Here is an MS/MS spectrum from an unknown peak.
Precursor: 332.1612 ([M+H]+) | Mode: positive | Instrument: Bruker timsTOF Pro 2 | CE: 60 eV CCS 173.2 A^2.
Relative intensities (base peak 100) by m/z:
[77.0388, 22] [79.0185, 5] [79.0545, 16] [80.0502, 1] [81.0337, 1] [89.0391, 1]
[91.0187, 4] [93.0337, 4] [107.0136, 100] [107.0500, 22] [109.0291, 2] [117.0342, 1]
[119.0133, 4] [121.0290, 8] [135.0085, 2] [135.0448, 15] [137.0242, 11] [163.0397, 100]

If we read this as [M+H]+, the neutral should be 332.1612 - 1.0073 = 331.1539 Da.
10 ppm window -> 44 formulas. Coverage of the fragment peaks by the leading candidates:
C10H21N9O2S +0.1 ppm, 100%
C17H21N3O4 +2.2 ppm, 100%
C11H22N7O3P +5.3 ppm, 100%
C10H18FN9O3 +6.8 ppm, 100%
Coverage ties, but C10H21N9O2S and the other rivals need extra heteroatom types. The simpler C17H21N3O4 is right (+2.2 ppm; RDBE 9).
Assigned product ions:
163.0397 C9H7O3+, loss of C8H15N3O
107.0500 C7H7O+, loss of C10H15N3O3
107.0136 C6H3O2+, loss of C11H19N3O2
79.0545 C6H7+, loss of C11H15N3O4
77.0388 C6H5+, loss of C11H17N3O4; phenyl
Bond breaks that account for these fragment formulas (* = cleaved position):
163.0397 *C(=O)c1cccc2c1OCCO2
ID: C(=O)(c1cccc2c1OCCO2)N1CCCC(N2CCNC2=O)C1  FORMULA: C17H21N3O4
